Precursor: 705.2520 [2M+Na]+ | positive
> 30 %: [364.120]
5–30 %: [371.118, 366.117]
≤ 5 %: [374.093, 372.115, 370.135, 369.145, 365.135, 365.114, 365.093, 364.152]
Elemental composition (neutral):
C17H19N5OS
Instrument:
Bruker timsTOF Pro 2
Which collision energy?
40 eV
CCS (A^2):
252.2
